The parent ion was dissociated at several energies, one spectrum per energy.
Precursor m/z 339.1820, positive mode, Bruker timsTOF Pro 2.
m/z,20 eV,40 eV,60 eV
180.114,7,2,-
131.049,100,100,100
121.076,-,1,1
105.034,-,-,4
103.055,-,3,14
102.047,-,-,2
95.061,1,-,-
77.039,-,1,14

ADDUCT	[M+H]+
FORMULA	C19H22N4O2
SMILES	CN1C(=O)CC(CNCc2cc3ccccc3o2)C1c1cnn(C)c1
NAME	(4S,5R)-4-({[(1-benzofuran-2-yl)methyl]amino}methyl)-1-methyl-5-(1-methyl-1H-pyrazol-4-yl)pyrrolidin-2-one
